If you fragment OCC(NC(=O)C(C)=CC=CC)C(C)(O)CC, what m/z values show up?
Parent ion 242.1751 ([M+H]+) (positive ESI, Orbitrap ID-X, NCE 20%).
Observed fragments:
strong (>30%): 109.0644 [C7H9O+] 224.1645 [C13H22NO2+]
medium (5-30%): 81.0695 [C6H9+] 98.0961 [C6H12N+] 126.0910 [C7H12NO+] 206.1538 [C13H20NO+]
weak (<5%): 116.1067 [C6H14NO+] 194.1538 [C12H20NO+] 207.1379 [C13H19O2+]
